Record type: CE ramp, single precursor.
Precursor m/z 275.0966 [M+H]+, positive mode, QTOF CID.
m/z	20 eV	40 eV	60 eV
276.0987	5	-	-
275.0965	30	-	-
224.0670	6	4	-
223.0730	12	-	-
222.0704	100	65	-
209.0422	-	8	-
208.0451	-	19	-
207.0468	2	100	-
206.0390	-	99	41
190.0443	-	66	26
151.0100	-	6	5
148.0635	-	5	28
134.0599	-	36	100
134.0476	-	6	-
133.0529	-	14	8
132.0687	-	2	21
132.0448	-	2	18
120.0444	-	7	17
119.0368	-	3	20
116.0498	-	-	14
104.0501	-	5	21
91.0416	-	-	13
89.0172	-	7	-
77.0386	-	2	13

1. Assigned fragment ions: 222.0704 C10H12N3OS+; 207.0468 C9H9N3OS+; 206.0390 C9H8N3OS+; 190.0443 C9H8N3S+; 77.0386 C6H5+
2. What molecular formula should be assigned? C13H14N4OS
3. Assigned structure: COc1ccccc1-c1nnc(SCCC#N)n1C
